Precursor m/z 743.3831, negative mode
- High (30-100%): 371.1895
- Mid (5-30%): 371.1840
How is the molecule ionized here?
[2M-H]-
Based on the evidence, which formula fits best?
C23H24N4O
Which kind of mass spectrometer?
Bruker timsTOF Pro 2
Collision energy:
40 eV
CCS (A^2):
280.3
